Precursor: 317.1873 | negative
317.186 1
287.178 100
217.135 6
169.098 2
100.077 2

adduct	[M-H]-
formula	C18H26N2O3
precursor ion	C18H25N2O3-
smiles	c1cccc(C2CC(NC(=O)C(CO)NC(=O)C(C)C)C2)c1C
instrument	Bruker timsTOF Pro 2
collision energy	20 eV
ccs	191.2
